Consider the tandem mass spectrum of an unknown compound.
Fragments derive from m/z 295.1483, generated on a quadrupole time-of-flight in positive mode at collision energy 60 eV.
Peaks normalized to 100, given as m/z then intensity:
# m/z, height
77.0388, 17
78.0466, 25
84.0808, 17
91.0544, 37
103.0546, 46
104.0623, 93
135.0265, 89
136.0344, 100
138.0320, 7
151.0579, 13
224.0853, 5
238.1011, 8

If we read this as [M+H]+, the neutral should be 295.1483 - 1.0073 = 294.1410 Da.
Within 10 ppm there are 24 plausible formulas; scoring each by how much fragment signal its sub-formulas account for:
C13H16F2N6 +1.9 ppm, 51%
C15H22N2O2S +2.8 ppm, 97%
C8H19FN8OS +8.0 ppm, 70%
C10H20F2N6S -9.5 ppm, 68%
In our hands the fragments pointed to C15H22N2O2S: +2.8 ppm, RDBE 6.
With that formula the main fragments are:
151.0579 C9H11S+, loss of C6H12N2O2
136.0344 C8H8S+, loss of C7H15N2O2
135.0265 C8H7S+, loss of C7H16N2O2
104.0623 C8H8+, loss of C7H15N2O2S
103.0546 C8H7+, loss of C7H16N2O2S
91.0544 C7H7+, loss of C8H16N2O2S; benzyl/tropylium
84.0808 C5H10N+, loss of C10H13NO2S
78.0466 C6H6+, loss of C9H17N2O2S
77.0388 C6H5+, loss of C9H18N2O2S; phenyl
Substructure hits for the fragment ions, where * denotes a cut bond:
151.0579 *C(C)c1ccc(SC)cc1
104.0623 *c1ccc(C(*)C)cc1
103.0546 *c1ccc(C(*)C)cc1
84.0808 *N1CCC(*)(C)C1
The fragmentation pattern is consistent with CSc1ccc(C(C)NC(=O)N2CCC(C)(O)C2)cc1, formula C15H22N2O2S.
